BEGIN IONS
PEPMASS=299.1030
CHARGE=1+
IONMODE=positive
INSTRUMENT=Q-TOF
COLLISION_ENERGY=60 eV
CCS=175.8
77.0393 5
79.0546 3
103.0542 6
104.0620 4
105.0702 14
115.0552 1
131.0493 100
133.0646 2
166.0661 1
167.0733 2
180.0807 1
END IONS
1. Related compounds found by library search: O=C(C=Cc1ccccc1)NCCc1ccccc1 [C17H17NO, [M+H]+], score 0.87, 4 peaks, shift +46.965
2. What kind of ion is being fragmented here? [M+H]+
3. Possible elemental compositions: C16H14N2O4 (+1.2 ppm), C8H18N4O6S (+3.4 ppm), C11H15ClN6O2 (+4.1 ppm), C12H20ClFO5 (-8.7 ppm); 44 CHNOPSFCl formulas within 10 ppm
4. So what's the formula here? C16H14N2O4
5. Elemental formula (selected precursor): C16H15N2O4+
6. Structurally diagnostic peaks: 77.0393 = phenyl
7. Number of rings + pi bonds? 11
8. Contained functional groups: carboxylic acid, amide, benzene ring, pyridine
9. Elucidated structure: c1(C(=O)O)ccc(C(=O)NC2COc3ccccc3C2)cn1
